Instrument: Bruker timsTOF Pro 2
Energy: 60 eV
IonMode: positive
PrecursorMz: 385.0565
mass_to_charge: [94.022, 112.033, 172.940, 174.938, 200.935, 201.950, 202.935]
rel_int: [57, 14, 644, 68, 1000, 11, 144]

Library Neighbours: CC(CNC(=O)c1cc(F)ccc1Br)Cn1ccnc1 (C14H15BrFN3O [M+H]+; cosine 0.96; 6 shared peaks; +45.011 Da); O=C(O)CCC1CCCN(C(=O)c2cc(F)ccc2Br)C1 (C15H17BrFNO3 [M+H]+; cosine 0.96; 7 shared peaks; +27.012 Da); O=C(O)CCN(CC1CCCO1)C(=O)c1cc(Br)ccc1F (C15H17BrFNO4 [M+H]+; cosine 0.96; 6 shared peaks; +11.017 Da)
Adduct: [M+H]+
Formula: C16H18BrFN2O3
Rdbe: 8
Smiles: O1CCC2C1CC(C(=O)N(C)C)N2C(=O)c1cc(F)ccc1Br
